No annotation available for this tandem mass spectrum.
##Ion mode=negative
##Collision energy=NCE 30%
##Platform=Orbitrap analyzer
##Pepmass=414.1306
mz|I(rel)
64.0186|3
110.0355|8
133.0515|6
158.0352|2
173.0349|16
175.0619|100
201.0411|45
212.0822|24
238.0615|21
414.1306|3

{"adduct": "[M-H]-", "formula": "C21H17N7O3", "groups": "amide, benzene ring, pyridine, pyrazole", "smiles": "c1(-n2ncc(C(=O)Nc3cccc(C(=O)Nc4ccncc4)c3)c2C)ccc(=O)[nH]n1"}
